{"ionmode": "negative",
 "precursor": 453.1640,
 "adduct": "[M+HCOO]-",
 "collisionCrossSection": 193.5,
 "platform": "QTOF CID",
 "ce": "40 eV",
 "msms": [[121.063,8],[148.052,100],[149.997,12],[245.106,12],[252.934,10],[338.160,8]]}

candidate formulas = C21H23F3N2O3 (-0.7 ppm), C27H21FN2O (+4.9 ppm), C19H25FN4O3S (+6.5 ppm), C23H24N2O5 (-6.7 ppm), C11H29FN6O5S2 (+8.1 ppm); 148 CHNOPSFCl formulas within 10 ppm
formula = C21H23F3N2O3
smiles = Cc1cc(C(=O)N2CCCC2C(O)C(F)(F)F)cc(C)c1OCc1cccnc1
